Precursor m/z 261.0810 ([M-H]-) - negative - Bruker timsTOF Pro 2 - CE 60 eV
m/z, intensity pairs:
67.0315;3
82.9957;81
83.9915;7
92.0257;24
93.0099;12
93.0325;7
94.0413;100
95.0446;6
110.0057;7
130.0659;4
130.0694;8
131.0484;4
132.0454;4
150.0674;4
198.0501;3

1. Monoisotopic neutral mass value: 262.0888
2. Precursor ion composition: C12H13N4OS-
3. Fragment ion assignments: 150.0674 C7H8N3O-; 110.0057 C5H4NS-; 94.0413 C4H4N3-; 92.0257 C4H2N3-; 82.9957 C4H3S-
4. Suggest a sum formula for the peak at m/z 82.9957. C4H3S-
5. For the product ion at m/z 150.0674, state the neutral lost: C5H5NS
6. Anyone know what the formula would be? C12H14N4OS
7. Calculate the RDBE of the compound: 8
8. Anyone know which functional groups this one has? amide, thiophene, pyrimidine
9. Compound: 4-amino-N-[1-(thiophen-2-yl)propyl]pyrimidine-5-carboxamide
10. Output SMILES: CCC(NC(=O)c1cncnc1N)c1cccs1
